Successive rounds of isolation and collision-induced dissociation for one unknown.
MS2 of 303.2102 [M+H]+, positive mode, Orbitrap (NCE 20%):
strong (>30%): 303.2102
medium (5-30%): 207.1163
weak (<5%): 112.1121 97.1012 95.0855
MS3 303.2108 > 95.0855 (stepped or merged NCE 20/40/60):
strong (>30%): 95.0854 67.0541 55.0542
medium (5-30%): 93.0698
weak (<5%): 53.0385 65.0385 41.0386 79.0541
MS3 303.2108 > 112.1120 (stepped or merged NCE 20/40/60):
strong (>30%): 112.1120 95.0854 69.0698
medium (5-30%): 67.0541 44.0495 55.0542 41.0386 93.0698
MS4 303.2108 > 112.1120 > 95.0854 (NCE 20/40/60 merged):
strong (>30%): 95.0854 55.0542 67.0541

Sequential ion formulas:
C15H31N2O2S+ -(C8H20N2O2S)-> C7H11+
C15H31N2O2S+ -(C8H17NO2S)-> C7H14N+ -(H3N)-> C7H11+
Q: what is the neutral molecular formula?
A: C15H30N2O2S
Q: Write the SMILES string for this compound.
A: CC(NCC1CCCCC1NS(C)(=O)=O)C1CCCC1
